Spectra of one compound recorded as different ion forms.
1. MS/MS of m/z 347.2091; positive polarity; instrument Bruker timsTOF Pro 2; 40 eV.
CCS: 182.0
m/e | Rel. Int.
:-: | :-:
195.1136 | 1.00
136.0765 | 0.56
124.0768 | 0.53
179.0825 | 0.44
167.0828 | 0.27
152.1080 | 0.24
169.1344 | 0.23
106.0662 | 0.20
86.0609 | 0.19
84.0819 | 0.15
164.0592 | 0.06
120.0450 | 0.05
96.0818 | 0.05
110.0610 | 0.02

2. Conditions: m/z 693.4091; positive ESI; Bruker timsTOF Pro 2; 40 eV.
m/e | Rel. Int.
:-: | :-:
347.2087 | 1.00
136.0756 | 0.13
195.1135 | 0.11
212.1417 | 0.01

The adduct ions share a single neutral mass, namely 346.2018 from 347.2091 as [M+H]+, 346.2009 from 693.4091 as [2M+H]+.
1. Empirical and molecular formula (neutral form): C18H26N4O3
2. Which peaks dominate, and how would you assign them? from the [2M+H]+ precursor, 347.2087 C18H27N4O3+; 195.1135 C10H15N2O2+; 136.0756 C8H10NO+
3. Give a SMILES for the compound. c1nccc(C(C)NC(=O)N2CCC(N3CCCC3=O)CC2)c1OC
